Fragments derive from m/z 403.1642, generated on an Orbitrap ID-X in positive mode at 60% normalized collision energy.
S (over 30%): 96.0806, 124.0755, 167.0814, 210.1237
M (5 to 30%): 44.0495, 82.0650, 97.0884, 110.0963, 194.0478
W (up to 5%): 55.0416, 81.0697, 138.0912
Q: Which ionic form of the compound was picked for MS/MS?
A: [M+H]+
Q: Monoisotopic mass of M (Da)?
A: 402.1571
Q: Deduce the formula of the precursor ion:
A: C19H24ClN6O2+
Q: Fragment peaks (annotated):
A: 210.1237 C10H16N3O2+; 167.0814 C8H11N2O2+; 124.0755 C7H10NO+; 110.0963 C7H12N+; 97.0884 C6H11N+; 96.0806 C6H10N+; 82.0650 C5H8N+; 44.0495 C2H6N+
Q: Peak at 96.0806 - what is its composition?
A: C6H10N+
Q: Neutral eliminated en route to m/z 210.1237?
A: C9H8ClN3
Q: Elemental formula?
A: C19H23ClN6O2
Q: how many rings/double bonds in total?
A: 11
Q: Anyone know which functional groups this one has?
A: imide, tertiary amine, urea, benzene ring, piperidine, aryl chloride
Q: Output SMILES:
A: Cn1c(CN2CCC(C3(C)NC(=O)NC3=O)CC2)nnc1-c1ccc(Cl)cc1
